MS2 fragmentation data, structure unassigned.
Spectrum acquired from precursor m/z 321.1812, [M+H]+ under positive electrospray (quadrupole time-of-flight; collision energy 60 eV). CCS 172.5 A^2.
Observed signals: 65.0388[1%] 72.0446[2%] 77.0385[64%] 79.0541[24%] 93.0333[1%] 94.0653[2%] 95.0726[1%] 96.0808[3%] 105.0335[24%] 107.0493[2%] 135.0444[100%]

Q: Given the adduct [M+H]+, what is the neutral mass? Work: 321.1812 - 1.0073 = 320.1739 Da.
formula_candidates=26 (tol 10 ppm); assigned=C17H24N2O4; error=+1.0 ppm; rdbe=7
Diagnostic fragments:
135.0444 C8H7O2+, loss of C9H18N2O2
105.0335 C7H5O+, loss of C10H20N2O3
79.0541 C6H7+, loss of C11H18N2O4
77.0385 C6H5+, loss of C11H20N2O4; phenyl
Structural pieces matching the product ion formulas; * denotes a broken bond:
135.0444 *Cc1cccc2c1OCO2
Spectrum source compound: CN(C)C(=O)CC1(O)CCCN(Cc2cccc3c2OCO3)C1, C17H24N2O4.
